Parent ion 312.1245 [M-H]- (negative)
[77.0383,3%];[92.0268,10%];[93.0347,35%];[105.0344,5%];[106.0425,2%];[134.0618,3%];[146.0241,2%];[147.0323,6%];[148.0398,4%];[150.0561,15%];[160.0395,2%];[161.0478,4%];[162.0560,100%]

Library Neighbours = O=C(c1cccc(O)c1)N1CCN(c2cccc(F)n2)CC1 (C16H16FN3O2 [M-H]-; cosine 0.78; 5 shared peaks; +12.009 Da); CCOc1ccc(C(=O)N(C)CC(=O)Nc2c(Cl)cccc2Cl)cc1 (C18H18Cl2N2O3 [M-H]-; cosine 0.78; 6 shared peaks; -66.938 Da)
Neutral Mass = 313.1314
Candidate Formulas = C18H19NO4 (+1.2 ppm), C11H16F5N5 (-2.6 ppm), C12H20N5O3P (+4.5 ppm), C13H25F2NOS2 (-8.9 ppm), C15H23NO4S (-9.6 ppm); 37 CHNOPSFCl formulas within 10 ppm
Formula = C18H19NO4
Groups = carboxylic acid; amide; benzene ring
Smiles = c1(CCN(C)C(=O)c2cccc(OCC(=O)O)c2)ccccc1
Instrument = Bruker timsTOF Pro 2
Collision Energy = 60 eV
Ccs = 174.2
